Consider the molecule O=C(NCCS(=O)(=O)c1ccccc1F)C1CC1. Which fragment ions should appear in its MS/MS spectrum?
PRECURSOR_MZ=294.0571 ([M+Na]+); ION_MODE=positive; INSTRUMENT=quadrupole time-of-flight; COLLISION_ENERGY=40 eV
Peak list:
112.0762	100	C6H10NO+
105.0737	18
224.0387	9	C10H10NO3S+
98.0603	8	C5H8NO+
107.0722	6
79.0565	5
209.0370	5
214.0692	5	C10H13FNOS+
222.0449	4
224.0564	4
199.0449	4
214.0288	4	C10H9NNaOS+
